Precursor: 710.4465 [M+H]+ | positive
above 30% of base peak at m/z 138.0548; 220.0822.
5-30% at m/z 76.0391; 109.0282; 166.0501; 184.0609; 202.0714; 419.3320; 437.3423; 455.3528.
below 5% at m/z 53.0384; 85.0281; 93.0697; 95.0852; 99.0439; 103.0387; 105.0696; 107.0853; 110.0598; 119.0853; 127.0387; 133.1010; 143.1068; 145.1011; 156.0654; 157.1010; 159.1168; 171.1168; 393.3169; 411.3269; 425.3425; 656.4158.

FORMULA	C38H63NO11
PRECURSOR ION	C38H64NO11+
FRAGMENTS	220.0822 C8H14NO6+; 138.0548 C7H8NO2+; 109.0282 C6H5O2+
RDBE	8
NP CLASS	Terpenoids / Triterpenoids / Lanostane, Tirucallane and Euphane triterpenoids
NAME	Fasciculic acid C
SMILES	CC(O)(CC(=O)NCC(=O)O)CC(=O)OC1C(O)CC2(C)C3=C(CCC2C1(C)C)C1(C)CCC(C(CO)CCC(O)C(C)(C)O)C1(C)C(O)C3
REPORTED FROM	Hypholoma fasciculare
INSTRUMENT	Orbitrap ID-X
COLLISION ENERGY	merged NCE 15/20/60
